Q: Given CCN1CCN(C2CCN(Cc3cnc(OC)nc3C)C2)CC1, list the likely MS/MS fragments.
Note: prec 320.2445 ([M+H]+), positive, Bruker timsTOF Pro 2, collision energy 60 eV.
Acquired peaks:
96.0452 999
137.0715 696
94.0289 270
109.0766 225
94.0655 191
97.0761 131
82.0650 111
115.1245 106
CCS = 249.0
